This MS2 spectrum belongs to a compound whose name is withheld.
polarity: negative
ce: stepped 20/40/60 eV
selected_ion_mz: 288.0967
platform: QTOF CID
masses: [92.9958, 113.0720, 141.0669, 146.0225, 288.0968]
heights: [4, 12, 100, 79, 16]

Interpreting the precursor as [M-H]- gives M = 288.0967 + 1.0073, i.e. 289.1040 Da.
Taking C12H14F3N3O2 from the 29 candidates at 10 ppm (+0.6 ppm error, RDBE 6).
Fragment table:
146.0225 C6H3F3N-, loss of C6H10N2O2
141.0669 C6H9N2O2-, loss of C6H4F3N
113.0720 C5H9N2O-, loss of C7H4F3NO
Fragment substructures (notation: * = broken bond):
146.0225 *c1cccnc1C(F)(F)F
141.0669 *C(=O)NCC(=O)NC(C)C
113.0720 *NCC(=O)NC(C)C
ID: CC(C)NC(=O)CNC(=O)c1cccnc1C(F)(F)F  FORMULA: C12H14F3N3O2
